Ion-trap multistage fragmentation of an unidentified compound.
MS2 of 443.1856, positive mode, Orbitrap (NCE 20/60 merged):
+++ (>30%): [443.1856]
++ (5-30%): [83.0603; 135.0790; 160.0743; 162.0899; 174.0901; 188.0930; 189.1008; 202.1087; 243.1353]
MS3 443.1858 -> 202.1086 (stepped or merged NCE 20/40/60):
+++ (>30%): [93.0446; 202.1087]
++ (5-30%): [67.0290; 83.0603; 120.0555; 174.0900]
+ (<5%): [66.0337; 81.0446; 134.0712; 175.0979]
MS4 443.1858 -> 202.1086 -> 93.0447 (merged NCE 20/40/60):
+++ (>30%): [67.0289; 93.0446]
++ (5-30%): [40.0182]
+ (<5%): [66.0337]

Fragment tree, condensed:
C21H27N6O3S+ -(C11H15NO3S)-> C10H12N5+
ADDUCT	[M+H]+
FORMULA	C21H26N6O3S
SMILES	COc1cc(S(=O)(=O)N2CCN(c3cc(-n4ccnc4C)ncn3)CC2)c(C)cc1C
